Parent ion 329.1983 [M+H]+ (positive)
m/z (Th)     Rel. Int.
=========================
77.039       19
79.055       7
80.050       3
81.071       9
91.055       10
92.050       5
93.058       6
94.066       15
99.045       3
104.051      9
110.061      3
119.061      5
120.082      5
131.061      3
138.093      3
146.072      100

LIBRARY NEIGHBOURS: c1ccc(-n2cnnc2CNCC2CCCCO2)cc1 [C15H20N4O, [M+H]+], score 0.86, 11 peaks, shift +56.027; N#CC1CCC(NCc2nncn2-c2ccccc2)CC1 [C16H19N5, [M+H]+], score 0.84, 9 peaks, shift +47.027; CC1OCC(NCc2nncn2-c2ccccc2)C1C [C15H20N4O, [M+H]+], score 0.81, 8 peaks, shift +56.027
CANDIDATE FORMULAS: C9H26FN8O2P (+3.0 ppm), C18H24N4O2 (+3.3 ppm), C15H30F2O3S (+8.1 ppm); 27 CHNOPSFCl formulas within 10 ppm
FORMULA: C18H24N4O2
DIAGNOSTIC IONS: 77.039 = phenyl
SMILES: CCOC1CC(NCc2nncn2-c2ccccc2)C12CCCO2
INSTRUMENT: Bruker timsTOF Pro 2
COLLISION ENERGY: 60 eV
CCS: 180.1
